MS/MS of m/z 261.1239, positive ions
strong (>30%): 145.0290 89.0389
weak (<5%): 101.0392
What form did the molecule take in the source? [M+H]+. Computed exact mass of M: 260.1161. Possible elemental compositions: C14H16N2O3 (+2.0 ppm), C12H21O4P (-4.3 ppm), C9H17ClN6O (+5.3 ppm); 18 CHNOPSFCl formulas within 10 ppm. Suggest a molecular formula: C14H16N2O3. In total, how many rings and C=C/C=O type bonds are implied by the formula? 8. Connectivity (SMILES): o1c(C(=O)N2CCOC(CN)C2)cc2ccccc12. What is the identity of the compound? 1-[4-(1-benzofuran-2-carbonyl)morpholin-2-yl]methanamine. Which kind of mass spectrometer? Bruker timsTOF Pro 2. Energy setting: 60 eV. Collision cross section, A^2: 161.8.
